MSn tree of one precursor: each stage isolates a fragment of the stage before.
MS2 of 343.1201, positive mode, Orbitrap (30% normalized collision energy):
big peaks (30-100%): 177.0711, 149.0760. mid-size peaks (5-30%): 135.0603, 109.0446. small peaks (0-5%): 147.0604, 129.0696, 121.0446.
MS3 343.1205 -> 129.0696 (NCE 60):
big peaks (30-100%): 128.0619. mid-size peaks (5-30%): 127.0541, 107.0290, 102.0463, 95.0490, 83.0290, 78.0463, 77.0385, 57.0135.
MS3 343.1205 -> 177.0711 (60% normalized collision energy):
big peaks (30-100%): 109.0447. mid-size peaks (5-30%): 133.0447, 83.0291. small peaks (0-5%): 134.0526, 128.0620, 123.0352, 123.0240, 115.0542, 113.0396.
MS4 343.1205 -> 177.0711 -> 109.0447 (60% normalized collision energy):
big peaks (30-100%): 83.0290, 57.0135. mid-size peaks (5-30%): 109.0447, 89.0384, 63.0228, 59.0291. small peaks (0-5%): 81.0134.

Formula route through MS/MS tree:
C17H16FN4O3+ -(C7H7FN4O3)-> C10H9+
Determine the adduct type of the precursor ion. [M+H]+. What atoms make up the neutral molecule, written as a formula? C17H15FN4O3. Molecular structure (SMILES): Cn1cc(-c2noc(C3(Cc4ccc(F)cc4)CC3)n2)c(=O)[nH]c1=O.
